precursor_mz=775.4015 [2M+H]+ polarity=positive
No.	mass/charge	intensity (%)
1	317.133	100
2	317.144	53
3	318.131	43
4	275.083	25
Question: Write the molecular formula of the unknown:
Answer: C21H29N3O2S
Question: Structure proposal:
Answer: CC1CCN(C(=O)C2CCN(C(=O)N3CCCC3)CC2)c2ccccc2S1
Question: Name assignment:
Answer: 2-methyl-5-[1-(pyrrolidine-1-carbonyl)piperidine-4-carbonyl]-2,3,4,5-tetrahydro-1,5-benzothiazepine
Question: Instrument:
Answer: Bruker timsTOF Pro 2
Question: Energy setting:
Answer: 60 eV
Question: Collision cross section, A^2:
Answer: 268.7
